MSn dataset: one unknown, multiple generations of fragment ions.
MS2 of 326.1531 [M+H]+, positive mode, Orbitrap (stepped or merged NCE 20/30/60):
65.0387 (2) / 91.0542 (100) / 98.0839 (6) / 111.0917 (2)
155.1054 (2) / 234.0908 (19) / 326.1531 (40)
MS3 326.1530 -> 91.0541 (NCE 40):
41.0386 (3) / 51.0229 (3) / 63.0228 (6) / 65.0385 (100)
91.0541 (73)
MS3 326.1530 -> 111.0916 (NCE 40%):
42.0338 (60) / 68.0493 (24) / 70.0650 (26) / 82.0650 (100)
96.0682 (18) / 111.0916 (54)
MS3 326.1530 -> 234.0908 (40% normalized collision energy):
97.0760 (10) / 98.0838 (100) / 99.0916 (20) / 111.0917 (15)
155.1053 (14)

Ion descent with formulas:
C15H24N3O3S+ -(C8H17N3O3S)-> C7H7+
C15H24N3O3S+ -(C9H13NO3S)-> C6H11N2+
C15H24N3O3S+ -(C7H8)-> C8H16N3O3S+
{"formula": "C15H23N3O3S", "smiles": "CN1CCN(C(=O)CN(Cc2ccccc2)S(C)(=O)=O)CC1"}
